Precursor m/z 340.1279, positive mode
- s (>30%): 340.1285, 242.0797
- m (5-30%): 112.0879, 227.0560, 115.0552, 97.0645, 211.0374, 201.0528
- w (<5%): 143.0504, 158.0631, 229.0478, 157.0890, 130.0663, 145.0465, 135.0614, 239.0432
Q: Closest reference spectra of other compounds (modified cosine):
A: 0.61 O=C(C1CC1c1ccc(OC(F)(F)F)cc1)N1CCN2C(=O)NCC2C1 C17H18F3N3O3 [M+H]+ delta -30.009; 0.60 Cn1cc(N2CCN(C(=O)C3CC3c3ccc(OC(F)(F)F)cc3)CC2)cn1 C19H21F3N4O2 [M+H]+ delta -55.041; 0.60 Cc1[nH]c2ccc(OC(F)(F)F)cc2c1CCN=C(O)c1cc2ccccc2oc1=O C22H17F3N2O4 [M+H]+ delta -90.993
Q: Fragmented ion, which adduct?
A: [M+H]+
Q: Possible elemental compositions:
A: C10H22Cl2F3N5 (+0.6 ppm), C10H18F5N3O4 (-3.3 ppm), C16H16F3N3O2 (+3.4 ppm), C12H23Cl2N5O2 (-6.7 ppm), C13H25NO5S2 (+9.5 ppm); 62 CHNOPSFCl formulas within 10 ppm
Q: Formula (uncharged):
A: C16H16F3N3O2
Q: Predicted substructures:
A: amide; benzene ring; pyrazole; trifluoromethyl
Q: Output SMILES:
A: n1(C)nccc1N(C)C(=O)C1CC1c1ccc(OC(F)(F)F)cc1
Q: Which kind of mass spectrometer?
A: Bruker timsTOF Pro 2
Q: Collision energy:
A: 20/40/60 eV combined
